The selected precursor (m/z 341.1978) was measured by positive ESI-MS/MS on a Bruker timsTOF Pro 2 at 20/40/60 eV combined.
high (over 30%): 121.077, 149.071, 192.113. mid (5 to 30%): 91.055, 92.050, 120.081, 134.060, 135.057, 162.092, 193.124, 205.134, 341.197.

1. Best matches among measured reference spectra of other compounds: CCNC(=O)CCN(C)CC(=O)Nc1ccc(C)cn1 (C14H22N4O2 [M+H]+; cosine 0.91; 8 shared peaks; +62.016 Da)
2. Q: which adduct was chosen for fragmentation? [M+H]+
3. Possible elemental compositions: C13H30Cl2N6 (-1.1 ppm), C19H24N4O2 (+1.8 ppm), C15H32O6S (-4.2 ppm), C13H29ClN4O4 (+8.2 ppm); 37 CHNOPSFCl formulas within 10 ppm
4. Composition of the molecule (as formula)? C19H24N4O2
5. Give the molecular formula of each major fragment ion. 205.134 C12H17N2O+; 192.113 C10H14N3O+; 162.092 C10H12NO+; 149.071 C8H9N2O+; 135.057 C7H7N2O+; 134.060 C8H8NO+; 121.077 C7H9N2+; 92.050 C6H6N+
6. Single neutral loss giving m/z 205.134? C7H8N2O
7. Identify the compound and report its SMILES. Cc1ccc(NC(=O)CN(C)CCC(=O)Nc2ccccc2C)nc1
